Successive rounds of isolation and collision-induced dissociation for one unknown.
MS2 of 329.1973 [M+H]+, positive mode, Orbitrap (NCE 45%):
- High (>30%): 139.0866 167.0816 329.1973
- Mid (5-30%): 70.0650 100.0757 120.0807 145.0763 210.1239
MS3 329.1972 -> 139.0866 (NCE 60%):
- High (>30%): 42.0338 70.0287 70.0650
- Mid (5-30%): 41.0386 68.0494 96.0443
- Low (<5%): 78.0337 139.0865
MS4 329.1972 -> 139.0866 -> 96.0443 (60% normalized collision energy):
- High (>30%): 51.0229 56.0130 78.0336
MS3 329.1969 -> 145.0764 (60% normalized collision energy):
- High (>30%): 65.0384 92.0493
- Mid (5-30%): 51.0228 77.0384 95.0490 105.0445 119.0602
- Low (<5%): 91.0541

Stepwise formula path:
C18H25N4O2+ -(C11H14N2O)-> C7H11N2O+ -(C2H5N)-> C5H6NO+
C18H25N4O2+ -(C9H16N2O2)-> C9H9N2+
Q: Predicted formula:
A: C18H24N4O2
Q: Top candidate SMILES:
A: O=C1C2CCCN2C(=O)N1CCN1CCN(c2ccccc2)CC1
